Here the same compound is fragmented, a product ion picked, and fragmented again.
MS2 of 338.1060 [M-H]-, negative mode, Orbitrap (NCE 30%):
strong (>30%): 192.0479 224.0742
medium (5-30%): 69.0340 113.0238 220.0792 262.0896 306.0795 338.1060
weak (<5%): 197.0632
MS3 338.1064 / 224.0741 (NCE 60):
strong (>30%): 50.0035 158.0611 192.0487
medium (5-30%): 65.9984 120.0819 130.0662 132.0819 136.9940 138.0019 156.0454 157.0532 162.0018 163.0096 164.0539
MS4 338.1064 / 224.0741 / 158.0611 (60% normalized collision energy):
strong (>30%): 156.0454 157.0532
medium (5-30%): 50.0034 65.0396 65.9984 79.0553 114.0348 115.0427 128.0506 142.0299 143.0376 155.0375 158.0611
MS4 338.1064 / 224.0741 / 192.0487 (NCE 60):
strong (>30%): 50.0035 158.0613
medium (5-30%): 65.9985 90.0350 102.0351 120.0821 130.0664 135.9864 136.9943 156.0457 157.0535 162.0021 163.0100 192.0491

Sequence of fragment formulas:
C16H20NO5S-, minus C5H6O3 gives C11H14NO2S-, minus CH4O gives C10H10NOS-
FORMULA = C16H21NO5S
SMILES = COC(=O)c1c(NC(=O)CCCC(=O)O)sc2c1CCCCC2
NAME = 5-{[3-(methoxycarbonyl)-5,6,7,8-tetrahydro-4H-cyclohepta[b]thien-2-yl]amino}-5-oxopentanoic acid
